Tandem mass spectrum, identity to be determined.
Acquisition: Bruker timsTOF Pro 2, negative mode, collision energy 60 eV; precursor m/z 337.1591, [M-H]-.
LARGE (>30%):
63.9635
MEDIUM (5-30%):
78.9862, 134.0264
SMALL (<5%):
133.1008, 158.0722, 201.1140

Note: [M-H]- assumed; M = 337.1591 + 1.0073 = 338.1664 Da.
Within 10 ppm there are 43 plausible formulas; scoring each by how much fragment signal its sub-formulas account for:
C17H26N2O3S -0.1 ppm, 100%
C11H27N6O2PS +2.9 ppm, 99%
C14H27FN2O4S -3.5 ppm, 99%
C10H23FN8O2S +4.5 ppm, 99%
C15H31O4PS -5.0 ppm, 93%
Fragments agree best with C17H26N2O3S, which has 6 rings plus double bonds and a -0.1 ppm error.
Interpreting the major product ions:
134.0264 C4H8NO2S-, loss of C13H17NO
133.1008 C10H13-, loss of C7H12N2O3S
78.9862 CH3O2S-, loss of C16H22N2O
63.9635 O2S-, loss of C17H25N2O
Matched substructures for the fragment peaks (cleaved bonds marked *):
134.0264 *N1CCS(=O)(=O)CC1
133.1008 *c1ccc(C(C)(C)C)cc1
Our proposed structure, CC(NC(=O)N1CCS(=O)(=O)CC1)c1ccc(C(C)(C)C)cc1, matches the formula C17H26N2O3S.
Similar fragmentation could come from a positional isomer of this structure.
